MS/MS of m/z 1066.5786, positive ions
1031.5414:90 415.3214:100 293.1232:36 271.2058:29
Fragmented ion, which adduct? [M+NH4]+. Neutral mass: 1048.5454. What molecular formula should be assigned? C51H84O22. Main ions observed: 1031.5414 C51H83O21+; 293.1232 C12H21O8+. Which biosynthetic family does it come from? Terpenoids / Steroids / Furostane steroids. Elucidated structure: CC(CCC1(O)OC2CC3C4CC=C5CC(OC6OC(CO)C(OC7OC(C)C(O)C(O)C7O)C(O)C6OC6OC(C)C(O)C(O)C6O)CCC5(C)C4CCC3(C)C2C1C)COC1OC(CO)C(O)C(O)C1O. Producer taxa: Tribulus terrestris, Trigonella foenum-graecum, Asparagus officinalis and others. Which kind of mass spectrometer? Orbitrap ID-X. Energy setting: NCE 15.
